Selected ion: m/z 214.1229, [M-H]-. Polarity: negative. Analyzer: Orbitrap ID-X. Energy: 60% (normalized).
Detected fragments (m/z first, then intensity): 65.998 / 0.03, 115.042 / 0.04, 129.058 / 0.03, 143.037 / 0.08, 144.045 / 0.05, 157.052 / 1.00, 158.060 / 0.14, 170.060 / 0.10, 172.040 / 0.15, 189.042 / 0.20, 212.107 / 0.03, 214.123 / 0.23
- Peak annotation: 170.060 C11H8NO-; 158.060 C10H8NO-; 157.052 C10H7NO-; 144.045 C9H6NO-; 143.037 C9H5NO-
- Annotation, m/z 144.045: C9H6NO-
- Formula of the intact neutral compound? C14H17NO
- Which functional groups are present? benzene ring; pyridine
- Connectivity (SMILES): CCCCCc1cc(=O)c2ccccc2[nH]1
- Known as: 2-Pentyl-1H-quinolin-4-one
